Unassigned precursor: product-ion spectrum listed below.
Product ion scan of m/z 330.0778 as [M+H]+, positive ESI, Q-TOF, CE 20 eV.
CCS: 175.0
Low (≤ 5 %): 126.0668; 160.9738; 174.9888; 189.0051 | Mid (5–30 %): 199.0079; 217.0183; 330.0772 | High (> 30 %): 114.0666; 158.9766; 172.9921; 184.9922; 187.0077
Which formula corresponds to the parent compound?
C14H17Cl2N3O2
Candidate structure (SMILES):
C(CC(NCc1noc(C)n1)c1ccc(Cl)c(Cl)c1)OC
